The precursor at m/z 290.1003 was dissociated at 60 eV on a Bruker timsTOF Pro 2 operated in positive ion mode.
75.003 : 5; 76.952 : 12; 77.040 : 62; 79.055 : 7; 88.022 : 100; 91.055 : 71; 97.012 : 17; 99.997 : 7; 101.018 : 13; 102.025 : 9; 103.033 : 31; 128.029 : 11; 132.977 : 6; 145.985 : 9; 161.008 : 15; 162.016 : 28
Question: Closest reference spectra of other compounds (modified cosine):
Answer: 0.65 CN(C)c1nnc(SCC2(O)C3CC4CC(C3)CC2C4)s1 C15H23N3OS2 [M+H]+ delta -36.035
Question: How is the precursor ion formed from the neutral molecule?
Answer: [M+H]+
Question: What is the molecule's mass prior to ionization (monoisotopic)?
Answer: 289.0919
Question: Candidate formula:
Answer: C11H19N3O2S2
Question: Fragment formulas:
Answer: 162.016 C4H8N3S2+, 145.985 C3H4N3S2+, 128.029 C4H6N3S+, 99.997 C2H2N3S+, 97.012 C5H5S+, 91.055 C7H7+, 79.055 C6H7+, 77.040 C6H5+
Question: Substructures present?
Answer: alcohol; thioether
Question: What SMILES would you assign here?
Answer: CCNc1nnc(SCC(O)CC2(O)CCC2)s1
